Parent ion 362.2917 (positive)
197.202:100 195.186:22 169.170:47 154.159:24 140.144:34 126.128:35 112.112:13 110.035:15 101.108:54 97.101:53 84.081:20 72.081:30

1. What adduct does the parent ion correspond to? [M+H]+
2. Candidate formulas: C20H35N5O (+0.7 ppm), C19H40ClN3O (-4.3 ppm), C20H40FNOS (+8.2 ppm); 8 CHNOPSFCl formulas within 10 ppm
3. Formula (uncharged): C20H35N5O
4. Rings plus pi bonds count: 6
5. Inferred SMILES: CC(C)Cn1cc(NC(=O)N2CCCN(CC3CCCCC3)CC2)cn1
6. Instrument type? Bruker timsTOF Pro 2
7. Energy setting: 60 eV
8. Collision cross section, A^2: 196.7
